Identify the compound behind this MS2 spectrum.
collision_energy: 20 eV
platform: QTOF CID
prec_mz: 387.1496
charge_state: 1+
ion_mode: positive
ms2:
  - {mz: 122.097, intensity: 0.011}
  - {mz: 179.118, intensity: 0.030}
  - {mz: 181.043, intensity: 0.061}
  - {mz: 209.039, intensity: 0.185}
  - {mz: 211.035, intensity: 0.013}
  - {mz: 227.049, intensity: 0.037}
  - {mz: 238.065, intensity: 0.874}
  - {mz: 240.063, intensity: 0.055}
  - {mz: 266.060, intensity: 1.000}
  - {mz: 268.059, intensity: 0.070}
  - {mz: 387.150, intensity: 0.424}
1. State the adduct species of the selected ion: [M+H]+
2. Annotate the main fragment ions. 181.043 C8H9N2OS+, 179.118 C10H15N2O+
3. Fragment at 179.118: C10H15N2O+
4. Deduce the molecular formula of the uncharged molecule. C19H22N4O3S
5. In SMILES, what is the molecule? CCc1ccccc1NC(=O)CNC(=O)Cc1csc(N2CCCC2=O)n1
